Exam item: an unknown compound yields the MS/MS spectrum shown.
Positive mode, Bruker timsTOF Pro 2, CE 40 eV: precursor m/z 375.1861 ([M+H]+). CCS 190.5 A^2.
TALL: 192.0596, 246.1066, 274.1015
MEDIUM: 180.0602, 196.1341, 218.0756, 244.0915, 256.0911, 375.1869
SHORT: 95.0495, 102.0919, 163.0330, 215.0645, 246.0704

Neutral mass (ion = [M+H]+): 375.1861 - 1.0073 = 374.1788 Da.
Accurate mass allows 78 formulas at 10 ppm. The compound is C19H26N4O2S (+3.1 ppm, 9 rings plus double bonds).
My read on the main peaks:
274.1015 C14H16N3OS+, loss of C5H11NO
256.0911 C14H14N3S+, loss of C5H13NO2
246.1066 C13H16N3S+, loss of C6H11NO2
244.0915 C13H14N3S+, loss of C6H13NO2
218.0756 C11H12N3S+, loss of C8H15NO2
196.1341 C11H18NO2+, loss of C8H9N3S
192.0596 C9H10N3S+, loss of C10H17NO2
180.0602 C8H10N3S+, loss of C11H17NO2
102.0919 C5H12NO+, loss of C14H15N3OS
Fragment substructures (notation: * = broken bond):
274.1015 *C(=O)C1CCN(c2ncnc3sc(C)c(C)c23)CC1
246.1066 *C1CCN(c2ncnc3sc(C)c(C)c23)CC1
244.0915 *C1CCN(c2ncnc3sc(C)c(C)c23)CC1
196.1341 *CCC(CC*)C(=O)N1CCOC(C)C1
Our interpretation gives 4-(1-{5,6-dimethylthieno[2,3-d]pyrimidin-4-yl}piperidine-4-carbonyl)-2-methylmorpholine (C19H26N4O2S): Cc1sc2ncnc(N3CCC(C(=O)N4CCOC(C)C4)CC3)c2c1C
